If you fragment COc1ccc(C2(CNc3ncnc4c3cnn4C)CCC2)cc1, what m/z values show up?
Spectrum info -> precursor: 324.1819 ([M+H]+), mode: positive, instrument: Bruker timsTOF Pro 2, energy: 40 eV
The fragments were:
DOMINANT: 121.0650
INTERMEDIATE: 91.0546; 150.0777
MINOR: 134.0729; 147.0806; 175.1119
